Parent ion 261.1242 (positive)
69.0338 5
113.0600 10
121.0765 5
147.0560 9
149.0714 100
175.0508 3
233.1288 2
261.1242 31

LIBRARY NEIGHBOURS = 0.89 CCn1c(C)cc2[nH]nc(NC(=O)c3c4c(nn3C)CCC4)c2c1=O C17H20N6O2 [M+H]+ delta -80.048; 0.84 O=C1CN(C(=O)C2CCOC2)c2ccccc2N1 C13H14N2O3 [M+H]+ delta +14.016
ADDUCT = [M+H]+
NEUTRAL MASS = 260.1161
CANDIDATE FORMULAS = C6H18ClFN6O2 (+2.1 ppm), C14H16N2O3 (+3.2 ppm), C12H13FN6 (-6.3 ppm), C8H17N6O2P (+7.2 ppm), C14H19ClF2 (+10.0 ppm); 19 CHNOPSFCl formulas within 10 ppm
FORMULA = C14H16N2O3
SMILES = O=C1CN(C(=O)CC2CCOC2)c2ccccc2N1
INSTRUMENT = Bruker timsTOF Pro 2
COLLISION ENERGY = 20 eV
CCS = 157.2
